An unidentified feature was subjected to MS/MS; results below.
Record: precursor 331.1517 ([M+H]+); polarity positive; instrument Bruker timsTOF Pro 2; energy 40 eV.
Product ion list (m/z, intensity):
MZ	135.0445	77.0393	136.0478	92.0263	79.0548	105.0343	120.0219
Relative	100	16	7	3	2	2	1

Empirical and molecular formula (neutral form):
C15H18N6O3
Compound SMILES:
COc1ccccc1C(=O)N1CCN(C(=O)Cn2cnnn2)CC1
